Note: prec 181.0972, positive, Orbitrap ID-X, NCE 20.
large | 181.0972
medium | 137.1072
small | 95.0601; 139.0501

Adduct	[M+H]+
Candidate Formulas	C9H12N2O2 (+0.3 ppm)
Formula	C9H12N2O2
Fragments	137.1072 C8H13N2+
Smiles	Cn1nc2c(c1C(=O)O)CCCC2
